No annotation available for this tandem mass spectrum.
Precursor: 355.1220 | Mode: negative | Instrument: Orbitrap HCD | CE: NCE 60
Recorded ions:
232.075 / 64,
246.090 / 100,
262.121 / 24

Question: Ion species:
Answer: [M+Cl]-
Question: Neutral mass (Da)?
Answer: 320.1525
Question: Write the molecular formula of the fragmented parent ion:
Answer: C20H20ClN2O2-
Question: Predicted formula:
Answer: C20H20N2O2
Question: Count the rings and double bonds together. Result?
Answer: 12
Question: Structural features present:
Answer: lactam; methoxy; benzene ring; indole
Question: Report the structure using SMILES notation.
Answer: COc1cccc(-c2[nH]c3ccccc3c2C2CCC(=O)N2C)c1
